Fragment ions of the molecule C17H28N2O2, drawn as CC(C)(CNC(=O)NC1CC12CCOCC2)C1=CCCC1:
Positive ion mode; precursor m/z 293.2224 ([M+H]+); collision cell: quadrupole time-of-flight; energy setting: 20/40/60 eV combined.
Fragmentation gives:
faint: 93.0708	82.0668	77.0393	110.0975	79.0550	109.0654	91.0551. moderate: 81.0708. intense: 293.2230	183.1132	128.1074	111.0811.
CCS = 169.7
